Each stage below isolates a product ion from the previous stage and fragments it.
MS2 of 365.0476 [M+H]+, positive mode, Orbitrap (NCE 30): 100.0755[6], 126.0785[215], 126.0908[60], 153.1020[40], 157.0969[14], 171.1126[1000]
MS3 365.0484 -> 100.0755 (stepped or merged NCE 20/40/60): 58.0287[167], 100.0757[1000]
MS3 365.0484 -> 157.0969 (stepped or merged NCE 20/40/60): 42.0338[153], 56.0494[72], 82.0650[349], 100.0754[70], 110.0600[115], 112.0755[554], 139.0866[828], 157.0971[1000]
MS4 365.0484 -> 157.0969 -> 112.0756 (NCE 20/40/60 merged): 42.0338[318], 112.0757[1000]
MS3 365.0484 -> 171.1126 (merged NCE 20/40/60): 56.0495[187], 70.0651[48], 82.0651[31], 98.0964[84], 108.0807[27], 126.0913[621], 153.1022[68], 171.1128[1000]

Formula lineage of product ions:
C14H19Cl2N2O3S+ -(C9H9Cl2NO2S)-> C5H10NO+
C14H19Cl2N2O3S+ -(C7H6Cl2OS)-> C7H13N2O2+ -(CH3NO)-> C6H10NO+
C14H19Cl2N2O3S+ -(C6H4Cl2OS)-> C8H15N2O2+
Question: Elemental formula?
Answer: C14H18Cl2N2O3S
Question: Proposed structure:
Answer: NC(=O)C1(O)CCCN(CC[S+]([O-])c2cc(Cl)ccc2Cl)C1
